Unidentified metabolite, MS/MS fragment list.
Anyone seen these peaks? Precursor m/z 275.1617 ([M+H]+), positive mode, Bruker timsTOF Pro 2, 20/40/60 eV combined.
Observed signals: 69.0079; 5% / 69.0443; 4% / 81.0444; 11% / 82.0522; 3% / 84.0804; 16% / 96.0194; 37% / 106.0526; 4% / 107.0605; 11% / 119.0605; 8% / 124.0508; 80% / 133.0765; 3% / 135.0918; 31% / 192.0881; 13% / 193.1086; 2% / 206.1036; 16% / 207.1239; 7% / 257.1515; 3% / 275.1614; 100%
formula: C13H18N6O
smiles: CCn1ncc(C(=O)N2CCCCC2c2ncc[nH]2)n1
